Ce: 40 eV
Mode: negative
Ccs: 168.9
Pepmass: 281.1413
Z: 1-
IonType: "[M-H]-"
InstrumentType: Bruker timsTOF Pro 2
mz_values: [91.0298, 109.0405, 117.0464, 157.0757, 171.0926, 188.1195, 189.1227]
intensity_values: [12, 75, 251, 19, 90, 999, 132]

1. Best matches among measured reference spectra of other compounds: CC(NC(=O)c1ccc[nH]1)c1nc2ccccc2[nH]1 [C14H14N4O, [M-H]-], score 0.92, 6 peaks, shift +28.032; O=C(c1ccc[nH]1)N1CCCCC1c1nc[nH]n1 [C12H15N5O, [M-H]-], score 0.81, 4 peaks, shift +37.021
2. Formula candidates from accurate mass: C16H18N4O (+1.8 ppm), C12H26O5S (-5.4 ppm), C11H18F4N4 (+6.4 ppm), C11H24FN2O3P (-8.1 ppm); 18 CHNOPSFCl formulas within 10 ppm
3. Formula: C16H18N4O
4. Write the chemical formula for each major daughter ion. 188.1195 C11H14N3-; 171.0926 C11H11N2-; 117.0464 C7H5N2-
5. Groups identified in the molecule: amide; benzene ring; imidazole
6. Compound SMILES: CC(C)C(NC(=O)c1ccc[nH]1)c1nc2ccccc2[nH]1
